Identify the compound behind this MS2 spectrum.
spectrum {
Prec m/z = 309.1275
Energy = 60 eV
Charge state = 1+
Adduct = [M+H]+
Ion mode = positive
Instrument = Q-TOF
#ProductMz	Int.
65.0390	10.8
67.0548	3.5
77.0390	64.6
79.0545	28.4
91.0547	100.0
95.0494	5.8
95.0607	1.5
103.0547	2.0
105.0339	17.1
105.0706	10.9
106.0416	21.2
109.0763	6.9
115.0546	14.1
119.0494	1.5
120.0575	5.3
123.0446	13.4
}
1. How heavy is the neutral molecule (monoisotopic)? 308.1195
2. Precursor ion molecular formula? C15H21N2O3S+
3. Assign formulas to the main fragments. 91.0547 C7H7+; 79.0545 C6H7+; 77.0390 C6H5+
4. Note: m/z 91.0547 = C7H7+
5. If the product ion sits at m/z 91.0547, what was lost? C8H14N2O3S
6. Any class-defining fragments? 77.0390 = phenyl
7. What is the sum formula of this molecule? C15H20N2O3S
8. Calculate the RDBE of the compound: 7
9. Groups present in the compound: benzene ring, imidazole
10. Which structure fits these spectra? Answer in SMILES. n1c(C)cn(S(=O)(=O)c2ccc(OCC)c(C)c2)c1CC
